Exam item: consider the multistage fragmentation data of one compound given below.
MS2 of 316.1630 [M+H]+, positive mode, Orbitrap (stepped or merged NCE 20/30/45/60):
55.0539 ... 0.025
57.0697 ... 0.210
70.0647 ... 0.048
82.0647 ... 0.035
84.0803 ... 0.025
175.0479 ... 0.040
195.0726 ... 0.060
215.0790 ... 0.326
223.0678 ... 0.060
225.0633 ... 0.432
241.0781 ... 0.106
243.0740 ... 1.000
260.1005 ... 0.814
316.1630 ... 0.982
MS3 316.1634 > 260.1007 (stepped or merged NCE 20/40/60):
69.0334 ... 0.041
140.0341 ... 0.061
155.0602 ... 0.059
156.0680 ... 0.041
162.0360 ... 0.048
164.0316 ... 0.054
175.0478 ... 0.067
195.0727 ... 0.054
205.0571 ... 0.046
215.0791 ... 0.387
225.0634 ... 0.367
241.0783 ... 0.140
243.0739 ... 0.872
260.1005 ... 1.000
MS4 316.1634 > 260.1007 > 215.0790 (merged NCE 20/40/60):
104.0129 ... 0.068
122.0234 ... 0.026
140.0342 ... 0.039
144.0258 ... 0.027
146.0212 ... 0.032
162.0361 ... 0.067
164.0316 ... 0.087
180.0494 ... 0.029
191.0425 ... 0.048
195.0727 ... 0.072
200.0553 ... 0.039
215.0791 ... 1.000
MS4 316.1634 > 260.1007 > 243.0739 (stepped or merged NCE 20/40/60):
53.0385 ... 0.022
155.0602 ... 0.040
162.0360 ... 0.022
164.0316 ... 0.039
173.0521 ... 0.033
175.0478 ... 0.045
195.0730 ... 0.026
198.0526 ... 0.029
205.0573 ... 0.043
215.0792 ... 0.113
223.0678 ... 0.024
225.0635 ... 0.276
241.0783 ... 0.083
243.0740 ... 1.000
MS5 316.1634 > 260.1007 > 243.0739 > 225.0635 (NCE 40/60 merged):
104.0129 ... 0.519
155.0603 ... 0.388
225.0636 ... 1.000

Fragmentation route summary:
C15H21F3N3O+ -(C4H8)-> C11H13F3N3O+ -(CH3NO)-> C10H10F3N2+
C15H21F3N3O+ -(C4H8)-> C11H13F3N3O+ -(H3N)-> C11H10F3N2O+ -(H2O)-> C11H8F3N2+
1. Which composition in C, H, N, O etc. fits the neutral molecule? C15H20F3N3O
2. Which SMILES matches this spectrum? CC(C)(C)NC(=O)C1CCN(c2cccc(C(F)(F)F)n2)C1
